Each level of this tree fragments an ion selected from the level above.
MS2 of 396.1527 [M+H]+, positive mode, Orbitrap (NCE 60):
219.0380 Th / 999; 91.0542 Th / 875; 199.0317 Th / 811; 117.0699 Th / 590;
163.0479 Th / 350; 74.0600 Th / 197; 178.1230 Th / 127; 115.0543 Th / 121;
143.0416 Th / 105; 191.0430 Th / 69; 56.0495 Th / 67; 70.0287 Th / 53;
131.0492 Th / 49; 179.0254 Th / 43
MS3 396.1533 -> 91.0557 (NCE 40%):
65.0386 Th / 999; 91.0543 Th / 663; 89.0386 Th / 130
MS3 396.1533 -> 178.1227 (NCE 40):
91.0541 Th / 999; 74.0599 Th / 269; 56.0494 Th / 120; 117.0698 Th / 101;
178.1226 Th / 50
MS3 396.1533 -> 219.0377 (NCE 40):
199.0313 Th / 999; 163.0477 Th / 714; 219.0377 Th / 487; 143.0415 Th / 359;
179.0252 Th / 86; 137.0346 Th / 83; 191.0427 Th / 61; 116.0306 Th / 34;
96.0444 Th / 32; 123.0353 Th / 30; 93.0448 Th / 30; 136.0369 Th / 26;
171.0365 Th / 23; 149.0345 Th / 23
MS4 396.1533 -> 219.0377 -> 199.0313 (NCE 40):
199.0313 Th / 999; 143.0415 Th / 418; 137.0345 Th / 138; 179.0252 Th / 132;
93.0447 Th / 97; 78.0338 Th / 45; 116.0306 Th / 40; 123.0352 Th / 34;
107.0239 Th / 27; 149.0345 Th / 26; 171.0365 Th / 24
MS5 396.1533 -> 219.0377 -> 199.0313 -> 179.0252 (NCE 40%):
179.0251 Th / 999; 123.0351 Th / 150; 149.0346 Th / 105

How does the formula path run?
C19H21F3N3O3+ -(C8H5F3N2O2)-> C11H16NO+
C19H21F3N3O3+ -(C11H15NO)-> C8H6F3N2O2+ -(FH)-> C8H5F2N2O2+ -(FH)-> C8H4FN2O2+
Formula: C19H20F3N3O3
Smiles: O=C(Nc1cccn(CC(F)(F)F)c1=O)N1CCOC(Cc2ccccc2)C1
